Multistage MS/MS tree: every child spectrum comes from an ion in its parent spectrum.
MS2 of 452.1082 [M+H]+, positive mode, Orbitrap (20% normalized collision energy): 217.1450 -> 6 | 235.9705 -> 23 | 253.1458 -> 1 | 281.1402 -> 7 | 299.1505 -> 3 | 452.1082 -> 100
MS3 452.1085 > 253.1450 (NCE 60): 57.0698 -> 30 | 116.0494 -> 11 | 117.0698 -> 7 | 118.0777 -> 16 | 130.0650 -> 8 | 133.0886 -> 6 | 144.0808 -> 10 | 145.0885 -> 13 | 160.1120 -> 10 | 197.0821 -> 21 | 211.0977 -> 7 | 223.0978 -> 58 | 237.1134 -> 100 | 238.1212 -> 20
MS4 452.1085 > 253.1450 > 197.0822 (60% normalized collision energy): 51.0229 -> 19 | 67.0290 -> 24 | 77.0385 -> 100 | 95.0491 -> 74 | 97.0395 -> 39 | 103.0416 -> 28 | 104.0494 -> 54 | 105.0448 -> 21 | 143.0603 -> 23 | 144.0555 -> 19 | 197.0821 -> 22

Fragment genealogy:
C22H23BrN5O+ -(C7H6BrNO)-> C15H17N4+ -(C4H8)-> C11H9N4+
Elemental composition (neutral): C22H22BrN5O
SMILES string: CC(C)(C)c1ccc(-c2nc3nc(CNc4ccc(Br)cc4)cc(=O)n3[nH]2)cc1
State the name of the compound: 5-{[(4-BROMOPHENYL)AMINO]METHYL}-2-(4-TERT-BUTYLPHENYL)-4H,7H-[1,2,4]TRIAZOLO[1,5-A]PYRIMIDIN-7-ONE
